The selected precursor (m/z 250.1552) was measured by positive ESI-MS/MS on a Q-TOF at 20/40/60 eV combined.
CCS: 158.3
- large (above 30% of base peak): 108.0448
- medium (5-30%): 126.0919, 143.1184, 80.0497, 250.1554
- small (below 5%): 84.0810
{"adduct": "[M+H]+", "neutral_mass": "249.1477", "precursor_ion": "C13H20N3O2+", "fragments": "143.1184 C7H15N2O+, 126.0919 C7H12NO+, 108.0448 C6H6NO+, 84.0810 C5H10N+, 80.0497 C5H6N+", "diagnostic_ions": "84.0810 = tetrahydropyridinium (piperidine type)", "formula": "C13H19N3O2", "rdbe": "6", "groups": "amide; lactam", "name": "N-(2,2-dimethyl-6-oxopiperidin-3-yl)-3-methyl-1H-pyrrole-2-carboxamide", "smiles": "O=C(NC1CCC(=O)NC1(C)C)c1[nH]ccc1C"}
